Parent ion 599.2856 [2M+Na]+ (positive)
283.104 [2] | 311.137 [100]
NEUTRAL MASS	288.1474
FORMULA	C16H20N2O3
INSTRUMENT	Bruker timsTOF Pro 2
COLLISION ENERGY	20/40/60 eV combined
CCS	236.1
